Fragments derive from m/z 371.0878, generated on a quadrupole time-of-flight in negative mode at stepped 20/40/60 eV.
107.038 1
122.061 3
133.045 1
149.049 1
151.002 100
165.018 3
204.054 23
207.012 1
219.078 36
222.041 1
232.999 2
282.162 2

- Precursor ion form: [M-H]-
- Candidate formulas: C19H17FN2O3S (+1.8 ppm), C16H24ClF3S2 (-2.5 ppm), C13H26Cl2N4S2 (-6.8 ppm); 147 CHNOPSFCl formulas within 10 ppm
- Elemental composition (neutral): C19H17FN2O3S
- Identify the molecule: 2-[1-(4-fluoro-1-benzothiophen-2-yl)-N-methylformamido]-N-(3-methoxyphenyl)acetamide
- SMILES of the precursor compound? COc1cccc(NC(=O)CN(C)C(=O)c2cc3c(F)cccc3s2)c1
